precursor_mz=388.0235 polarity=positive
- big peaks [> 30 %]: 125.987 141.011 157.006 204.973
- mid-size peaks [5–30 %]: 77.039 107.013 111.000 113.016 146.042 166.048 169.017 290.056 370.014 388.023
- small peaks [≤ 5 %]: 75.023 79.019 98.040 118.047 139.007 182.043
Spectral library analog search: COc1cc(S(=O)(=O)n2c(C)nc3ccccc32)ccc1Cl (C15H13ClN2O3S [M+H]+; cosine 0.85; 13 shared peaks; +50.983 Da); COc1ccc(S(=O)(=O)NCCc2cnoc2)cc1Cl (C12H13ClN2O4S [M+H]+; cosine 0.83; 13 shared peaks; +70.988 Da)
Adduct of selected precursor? [M+H]+
Which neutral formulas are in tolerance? C13H13ClF3NO5S (+1.9 ppm), C13H19Cl2NO4S2 (+7.7 ppm), C13H5N7O8 (-9.7 ppm); 188 CHNOPSFCl formulas within 10 ppm
MolecularFormula: C13H13ClF3NO5S
Composition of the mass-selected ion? C13H14ClF3NO5S+
Determine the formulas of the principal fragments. 370.014 C13H12ClF3NO4S+; 204.973 C7H6ClO3S+; 166.048 C6H7F3NO+; 146.042 C6H6F2NO+; 118.047 C5H6F2N+; 113.016 C6H6Cl+; 111.000 C6H4Cl+; 75.023 C6H3+
Tentative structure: COc1ccc(S(=O)(=O)N2CCC(C(=O)O)(C(F)(F)F)C2)cc1Cl
So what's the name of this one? 1-(3-chloro-4-methoxybenzenesulfonyl)-3-(trifluoromethyl)pyrrolidine-3-carboxylic acid
Which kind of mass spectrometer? Bruker timsTOF Pro 2
Energy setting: stepped 20/40/60 eV
CCS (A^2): 177.7
